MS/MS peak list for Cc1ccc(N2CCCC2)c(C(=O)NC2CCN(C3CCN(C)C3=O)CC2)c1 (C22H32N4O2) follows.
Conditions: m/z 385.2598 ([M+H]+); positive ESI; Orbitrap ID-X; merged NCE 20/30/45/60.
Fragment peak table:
pk 385.260 28 C22H33N4O2+;
pk 188.107 100 C12H14NO+;
pk 170.097 52 C12H12N+;
pk 155.073 22 C11H9N+;
pk 154.065 5 C11H8N+;
pk 153.070 3;
pk 143.086 5 C11H11+;
pk 128.062 3 C10H8+
